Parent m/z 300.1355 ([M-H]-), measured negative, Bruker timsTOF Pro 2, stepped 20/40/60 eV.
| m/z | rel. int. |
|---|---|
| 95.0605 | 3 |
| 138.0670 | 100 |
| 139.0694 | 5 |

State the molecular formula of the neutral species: C16H19N3O3. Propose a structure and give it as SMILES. Cc1c(C(=O)NCC(C)(C(=O)O)c2ccccc2)cnn1C.
